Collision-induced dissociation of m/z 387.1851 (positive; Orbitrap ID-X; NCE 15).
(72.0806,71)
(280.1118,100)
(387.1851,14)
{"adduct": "[M+H]+", "candidate_formulas": "C20H26N4O2S (+0.5 ppm), C19H28ClFN2O3 (+1.5 ppm), C10H24F2N10O2S (+1.5 ppm), C17H27FN4O3S (-2.5 ppm); 45 CHNOPSFCl formulas within 5 ppm", "formula": "C20H26N4O2S", "fragments": "280.1118 C13H18N3O2S+, 72.0806 C4H10N+", "smiles": "CN(C)CCn1c2c(c(SCC(=O)NCc3ccccc3)nc1=O)CCC2"}
